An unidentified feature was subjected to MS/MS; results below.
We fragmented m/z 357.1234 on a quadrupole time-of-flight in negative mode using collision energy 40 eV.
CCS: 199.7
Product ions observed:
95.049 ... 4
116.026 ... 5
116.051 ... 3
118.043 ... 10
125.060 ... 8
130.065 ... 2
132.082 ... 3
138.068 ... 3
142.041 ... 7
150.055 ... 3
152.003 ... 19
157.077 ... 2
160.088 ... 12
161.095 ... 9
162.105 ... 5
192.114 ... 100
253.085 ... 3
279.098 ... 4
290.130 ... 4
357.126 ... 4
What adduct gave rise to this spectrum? [M-H]-
What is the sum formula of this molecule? C17H19ClN6O
Identify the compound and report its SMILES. C1C(c2nc(COC)n[nH]2)C(C2CC2)CN1c1ncc(C#N)cc1Cl
